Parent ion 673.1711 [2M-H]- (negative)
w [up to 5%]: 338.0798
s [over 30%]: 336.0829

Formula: C15H16FN3O3S
Instrument: Bruker timsTOF Pro 2
Collision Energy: 20 eV
Ccs: 268.2
